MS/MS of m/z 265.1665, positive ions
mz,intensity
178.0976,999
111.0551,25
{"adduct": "[M+H]+", "neutral_mass": "264.1586", "formula": "C13H20N4O2", "fragments": "178.0976 C9H12N3O+", "smiles": "Cc1cnc(C(=O)N(C)CCN2CCOCC2)cn1", "name": "N,5-dimethyl-N-[2-(morpholin-4-yl)ethyl]pyrazine-2-carboxamide", "instrument": "Orbitrap ID-X", "collision_energy": "30% (normalized)"}
